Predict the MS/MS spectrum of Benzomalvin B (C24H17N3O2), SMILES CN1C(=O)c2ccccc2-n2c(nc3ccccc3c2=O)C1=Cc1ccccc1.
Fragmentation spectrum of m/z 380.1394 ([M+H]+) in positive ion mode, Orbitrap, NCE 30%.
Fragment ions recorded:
91.0539=23 C7H7+
132.0804=100 C9H10N+
323.1180=3 C22H15N2O+
380.1397=25 C24H18N3O2+
